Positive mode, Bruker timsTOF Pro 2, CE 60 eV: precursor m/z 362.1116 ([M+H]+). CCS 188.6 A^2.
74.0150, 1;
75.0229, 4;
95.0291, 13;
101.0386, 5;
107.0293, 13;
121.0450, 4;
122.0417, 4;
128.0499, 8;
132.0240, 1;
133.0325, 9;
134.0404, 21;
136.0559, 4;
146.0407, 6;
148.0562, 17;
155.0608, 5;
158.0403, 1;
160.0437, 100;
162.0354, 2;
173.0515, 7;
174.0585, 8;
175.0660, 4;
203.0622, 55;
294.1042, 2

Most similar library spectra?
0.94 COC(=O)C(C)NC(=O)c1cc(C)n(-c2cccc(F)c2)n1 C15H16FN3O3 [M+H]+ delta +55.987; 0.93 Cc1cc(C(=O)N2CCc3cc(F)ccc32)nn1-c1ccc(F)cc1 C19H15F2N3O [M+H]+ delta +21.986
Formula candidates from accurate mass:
C14H20ClN3O6 (+0.7 ppm), C18H14F3N3O2 (+1.4 ppm), C10H21F2N5O3S2 (-2.9 ppm), C12H25ClNO7P (-3.9 ppm), C15H21ClFN3O2S (+4.5 ppm); 103 CHNOPSFCl formulas within 10 ppm
MolecularFormula:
C18H14F3N3O2
Annotation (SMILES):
Cc1cc(C(=O)Nc2ccc(OC(F)F)cc2)nn1-c1cccc(F)c1
